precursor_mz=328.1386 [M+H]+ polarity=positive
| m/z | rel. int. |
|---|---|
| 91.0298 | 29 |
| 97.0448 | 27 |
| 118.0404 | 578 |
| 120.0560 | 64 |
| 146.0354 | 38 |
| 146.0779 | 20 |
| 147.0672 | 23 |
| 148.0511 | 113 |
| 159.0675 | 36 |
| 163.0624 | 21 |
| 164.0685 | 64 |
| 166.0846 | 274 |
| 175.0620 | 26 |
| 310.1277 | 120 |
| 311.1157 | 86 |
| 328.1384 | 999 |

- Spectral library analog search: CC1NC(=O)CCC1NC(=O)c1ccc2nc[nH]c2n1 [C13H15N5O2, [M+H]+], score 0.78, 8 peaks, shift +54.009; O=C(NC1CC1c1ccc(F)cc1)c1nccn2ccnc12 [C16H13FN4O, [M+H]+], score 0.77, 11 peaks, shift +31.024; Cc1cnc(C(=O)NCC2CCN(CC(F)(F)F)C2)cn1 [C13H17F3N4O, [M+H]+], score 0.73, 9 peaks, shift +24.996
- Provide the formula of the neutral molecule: C14H16F3N5O
- Formula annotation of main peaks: 310.1277 C14H15F3N5+; 166.0846 C7H11F3N+; 118.0404 C6H4N3+
- Predicted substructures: amide; primary amine; piperidine; pyrimidine; trifluoromethyl
- In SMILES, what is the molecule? NCC1CN(C(=O)c2ncnc3[nH]ccc23)CCC1C(F)(F)F
- Which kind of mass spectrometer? Bruker timsTOF Pro 2
- Which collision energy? 20/40/60 eV combined
- CCS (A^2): 172.2
